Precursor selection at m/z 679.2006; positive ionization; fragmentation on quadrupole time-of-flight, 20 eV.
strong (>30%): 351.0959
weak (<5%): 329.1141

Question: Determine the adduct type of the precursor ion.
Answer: [2M+Na]+
Question: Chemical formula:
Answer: C17H16N2O5
